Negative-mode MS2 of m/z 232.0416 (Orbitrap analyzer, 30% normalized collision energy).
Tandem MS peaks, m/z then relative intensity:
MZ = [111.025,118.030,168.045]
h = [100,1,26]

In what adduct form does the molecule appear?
[M-H]-
Q: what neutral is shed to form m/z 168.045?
CHFO2
Determine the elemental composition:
C12H8FNO3
List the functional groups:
carboxylic acid, benzene ring, pyridine, aryl fluoride
Translate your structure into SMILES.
O=C(O)c1ccc(Oc2ccccc2F)nc1
